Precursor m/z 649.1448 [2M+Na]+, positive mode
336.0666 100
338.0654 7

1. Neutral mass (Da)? 313.0773
2. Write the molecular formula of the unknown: C17H15NO3S
3. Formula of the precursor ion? C34H30N2NaO6S2+
4. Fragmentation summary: 336.0666 C17H15NNaO3S+
5. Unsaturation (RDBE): 11
6. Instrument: Bruker timsTOF Pro 2
7. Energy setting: 20/40/60 eV combined
8. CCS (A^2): 243.9
